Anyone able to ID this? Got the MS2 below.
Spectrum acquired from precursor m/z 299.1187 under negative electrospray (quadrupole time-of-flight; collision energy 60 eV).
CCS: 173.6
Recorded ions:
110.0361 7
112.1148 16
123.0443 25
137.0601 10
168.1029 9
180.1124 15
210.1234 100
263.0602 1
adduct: [M-H]-
neutral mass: 300.1256
precursor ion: C12H19N4O3S-
fragments: 137.0601 C8H9O2-, 123.0443 C7H7O2-, 112.1148 C7H14N-
formula: C12H20N4O3S
rdbe: 5
groups: methoxy, urea, morpholine
smiles: COc1nnc(NC(=O)N2CCOCC2CC(C)C)s1
